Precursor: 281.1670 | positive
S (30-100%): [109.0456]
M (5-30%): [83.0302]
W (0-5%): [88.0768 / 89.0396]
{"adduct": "[M+H]+", "neutral_mass": "280.1587", "candidate_formulas": "C15H21FN2O2 (+3.6 ppm), C15H24N2OS (-4.3 ppm), C8H18F2N8O (+9.1 ppm); 13 CHNOPSFCl formulas within 10 ppm", "formula": "C15H21FN2O2", "precursor_ion": "C15H22FN2O2+", "fragments": "109.0456 C7H6F+, 88.0768 C4H10NO+", "smiles": "CC(Cc1ccccc1F)NCC(=O)N1CCOCC1", "instrument": "Bruker timsTOF Pro 2", "collision_energy": "60 eV"}
